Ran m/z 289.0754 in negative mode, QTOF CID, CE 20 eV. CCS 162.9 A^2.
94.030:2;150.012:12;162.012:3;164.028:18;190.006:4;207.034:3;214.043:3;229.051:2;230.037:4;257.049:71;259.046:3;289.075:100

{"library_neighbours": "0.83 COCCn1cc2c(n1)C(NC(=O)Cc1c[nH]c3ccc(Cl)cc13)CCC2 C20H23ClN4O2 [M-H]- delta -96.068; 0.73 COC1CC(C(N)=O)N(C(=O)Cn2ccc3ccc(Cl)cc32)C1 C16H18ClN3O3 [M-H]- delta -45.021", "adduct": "[M-H]-", "candidate_formulas": "C15H15ClN2O2 (+1.6 ppm), C21H10N2 (-5.9 ppm), C16H18OS2 (+9.5 ppm); 52 CHNOPSFCl formulas within 10 ppm", "formula": "C15H15ClN2O2", "fragments": "257.049 C14H10ClN2O-; 230.037 C13H9ClNO-; 190.006 C10H5ClNO-; 164.028 C9H7ClN-; 150.012 C8H5ClN-", "neutral_losses": "CH4O (methanol) to 257.049", "smiles": "C#CC(COC)NC(=O)Cc1c[nH]c2cccc(Cl)c12"}
